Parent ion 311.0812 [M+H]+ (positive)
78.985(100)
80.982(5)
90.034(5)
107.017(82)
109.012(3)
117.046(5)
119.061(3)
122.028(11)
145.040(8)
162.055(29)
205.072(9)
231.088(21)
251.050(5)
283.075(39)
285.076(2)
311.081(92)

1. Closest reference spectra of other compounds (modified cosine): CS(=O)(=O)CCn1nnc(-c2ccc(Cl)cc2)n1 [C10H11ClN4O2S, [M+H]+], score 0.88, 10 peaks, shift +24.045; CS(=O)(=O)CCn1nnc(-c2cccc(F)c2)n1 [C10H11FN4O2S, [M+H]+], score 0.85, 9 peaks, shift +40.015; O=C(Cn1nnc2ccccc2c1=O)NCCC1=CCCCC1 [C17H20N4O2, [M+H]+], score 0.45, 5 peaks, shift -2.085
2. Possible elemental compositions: C12H14N4O4S (+1.1 ppm), C9H15FN4O5S (-2.6 ppm), C6H14ClF3N6O3 (-9.3 ppm); 68 CHNOPSFCl formulas within 10 ppm
3. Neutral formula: C12H14N4O4S
4. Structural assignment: COC(=O)c1ccc(-c2nnn(CCS(C)(=O)=O)n2)cc1
5. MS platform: Bruker timsTOF Pro 2
6. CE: stepped 20/40/60 eV
7. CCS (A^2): 172.8
